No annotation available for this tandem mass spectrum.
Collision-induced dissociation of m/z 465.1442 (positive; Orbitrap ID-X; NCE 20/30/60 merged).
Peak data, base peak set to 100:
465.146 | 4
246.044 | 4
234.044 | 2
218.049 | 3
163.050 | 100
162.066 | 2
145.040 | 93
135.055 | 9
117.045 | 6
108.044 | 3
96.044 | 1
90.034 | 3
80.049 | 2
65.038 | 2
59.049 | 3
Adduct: [M+H]+
Formula: C23H21ClN6O3
Smiles: COCCOc1nc(-c2ccc(Cl)nc2)nc2c1CN(C(=O)c1ncn3ccccc13)CC2
Name: THPP-1
